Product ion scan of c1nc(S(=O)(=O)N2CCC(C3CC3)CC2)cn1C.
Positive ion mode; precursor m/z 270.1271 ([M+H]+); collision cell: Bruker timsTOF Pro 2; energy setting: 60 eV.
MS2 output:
mass/charge | 80.050 | 81.045 | 82.053 | 83.061 | 96.082
Abund | 0.03 | 1.00 | 0.57 | 0.32 | 0.03
ann | C5H6N+ | C4H5N2+ | C4H6N2+ | C4H7N2+ | C6H10N+
CCS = 164.4
